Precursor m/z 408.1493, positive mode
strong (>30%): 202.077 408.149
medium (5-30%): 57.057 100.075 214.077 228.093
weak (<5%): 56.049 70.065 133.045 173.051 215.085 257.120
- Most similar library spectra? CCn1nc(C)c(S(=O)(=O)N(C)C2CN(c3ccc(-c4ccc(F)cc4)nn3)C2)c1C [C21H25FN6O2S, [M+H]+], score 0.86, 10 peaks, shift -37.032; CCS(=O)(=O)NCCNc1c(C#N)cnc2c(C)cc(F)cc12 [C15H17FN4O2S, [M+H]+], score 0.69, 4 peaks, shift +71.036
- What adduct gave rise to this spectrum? [M+H]+
- Monoisotopic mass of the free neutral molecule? 407.1427
- Possible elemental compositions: C10H26FN7O5S2 (-0.2 ppm), C18H22FN5O3S (-1.8 ppm), C15H24Cl2FN7O (+4.1 ppm), C20H25NO6S (+4.3 ppm); 71 CHNOPSFCl formulas within 5 ppm
- Top-ranked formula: C18H22FN5O3S
- Precursor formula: C18H23FN5O3S+
- In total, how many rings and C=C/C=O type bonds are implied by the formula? 10
- What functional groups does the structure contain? sulfonamide; benzene ring; morpholine; aryl fluoride
- Suggested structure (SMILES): CN(C1CN(c2ccc(-c3ccc(F)cc3)nn2)C1)S(=O)(=O)N1CCOCC1
- Which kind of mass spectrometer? Orbitrap ID-X
- Which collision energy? merged NCE 20/45/60
